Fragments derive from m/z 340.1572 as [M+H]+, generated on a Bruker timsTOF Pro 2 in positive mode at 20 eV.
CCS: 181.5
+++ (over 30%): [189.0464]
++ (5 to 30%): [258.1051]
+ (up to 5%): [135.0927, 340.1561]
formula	C18H18FN5O
fragments	258.1051 C14H13FN3O+, 189.0464 C10H6FN2O+
groups	amide; benzene ring; pyrrolidine; pyrazole; aryl fluoride
smiles	Cn1cc(C2CCCN2C(=O)c2cnn(-c3ccccc3F)c2)cn1
name	4-{1-[1-(2-fluorophenyl)-1H-pyrazole-4-carbonyl]pyrrolidin-2-yl}-1-methyl-1H-pyrazole
